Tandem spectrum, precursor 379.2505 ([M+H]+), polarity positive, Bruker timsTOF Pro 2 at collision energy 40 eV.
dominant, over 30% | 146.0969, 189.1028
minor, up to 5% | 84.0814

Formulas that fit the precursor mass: C19H38O5S (-2.0 ppm), C23H30N4O (+3.3 ppm), C20H36F2O2S (+7.4 ppm); 31 CHNOPSFCl formulas within 10 ppm. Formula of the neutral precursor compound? C23H30N4O. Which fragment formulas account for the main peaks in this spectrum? 189.1028 C11H13N2O+, 146.0969 C10H12N+, 84.0814 C5H10N+. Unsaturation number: 11. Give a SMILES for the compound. C1CCc2nc(CNC(=O)N3CCC(Nc4cccc(C)c4)CC3)ccc2C1.
